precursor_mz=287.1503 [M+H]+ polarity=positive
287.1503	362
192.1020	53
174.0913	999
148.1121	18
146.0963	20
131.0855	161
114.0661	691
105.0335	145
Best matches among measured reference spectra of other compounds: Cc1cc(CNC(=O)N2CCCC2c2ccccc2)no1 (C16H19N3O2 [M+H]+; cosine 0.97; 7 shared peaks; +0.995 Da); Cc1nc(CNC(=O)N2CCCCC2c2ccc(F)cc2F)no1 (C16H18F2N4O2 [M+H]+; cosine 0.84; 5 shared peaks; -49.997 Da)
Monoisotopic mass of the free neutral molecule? 286.1430
Which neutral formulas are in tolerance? C15H18N4O2 (+0.2 ppm), C8H18N10S (-2.2 ppm), C9H24Cl2N6 (-3.2 ppm), C14H22O6 (+4.8 ppm); 12 CHNOPSFCl formulas within 5 ppm
Formula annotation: C15H18N4O2
Predicted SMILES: Cc1nc(CNC(=O)N2CCCC2c2ccccc2)no1
MS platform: Orbitrap ID-X
Which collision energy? 15% (normalized)
